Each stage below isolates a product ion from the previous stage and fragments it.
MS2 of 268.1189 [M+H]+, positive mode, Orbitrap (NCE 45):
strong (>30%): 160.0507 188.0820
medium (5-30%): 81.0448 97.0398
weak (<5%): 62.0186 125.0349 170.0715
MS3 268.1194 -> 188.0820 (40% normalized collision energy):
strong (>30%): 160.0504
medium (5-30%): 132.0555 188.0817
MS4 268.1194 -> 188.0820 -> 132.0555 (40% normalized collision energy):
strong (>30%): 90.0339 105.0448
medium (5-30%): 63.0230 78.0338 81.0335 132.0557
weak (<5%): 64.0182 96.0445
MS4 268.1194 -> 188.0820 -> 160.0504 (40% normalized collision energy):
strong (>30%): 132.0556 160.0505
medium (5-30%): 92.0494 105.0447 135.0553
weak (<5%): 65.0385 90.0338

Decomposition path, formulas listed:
C14H14N5O+ -(C4H4N2)-> C10H10N3O+ -(C3H4O)-> C7H6N3+
C14H14N5O+ -(C4H4N2)-> C10H10N3O+ -(C2H4)-> C8H6N3O+
1. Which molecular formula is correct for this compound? C14H13N5O
2. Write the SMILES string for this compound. CCn1c(NC(=O)c2cnccn2)nc2ccccc21
3. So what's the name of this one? N-(1-ethyl-1H-1,3-benzodiazol-2-yl)pyrazine-2-carboxamide
